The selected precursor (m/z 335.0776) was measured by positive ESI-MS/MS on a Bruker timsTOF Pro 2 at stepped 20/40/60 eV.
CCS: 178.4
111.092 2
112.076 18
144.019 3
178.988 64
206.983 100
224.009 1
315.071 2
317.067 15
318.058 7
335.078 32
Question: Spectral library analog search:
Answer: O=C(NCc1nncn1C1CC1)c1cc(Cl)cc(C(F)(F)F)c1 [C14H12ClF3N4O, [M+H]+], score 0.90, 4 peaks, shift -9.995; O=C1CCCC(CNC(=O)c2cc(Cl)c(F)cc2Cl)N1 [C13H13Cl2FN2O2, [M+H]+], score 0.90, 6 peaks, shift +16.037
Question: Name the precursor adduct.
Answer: [M+H]+
Question: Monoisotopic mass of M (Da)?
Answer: 334.0696
Question: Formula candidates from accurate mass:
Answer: C14H14ClF3N2O2 (+2.2 ppm), C12H11ClN8O2 (+2.9 ppm), C15H9F3N4O2 (+7.7 ppm); 100 CHNOPSFCl formulas within 10 ppm
Question: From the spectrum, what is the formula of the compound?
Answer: C14H14ClF3N2O2
Question: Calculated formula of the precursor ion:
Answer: C14H15ClF3N2O2+
Question: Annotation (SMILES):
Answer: CC1(CNC(=O)c2ccc(Cl)c(C(F)(F)F)c2)CCC(=O)N1
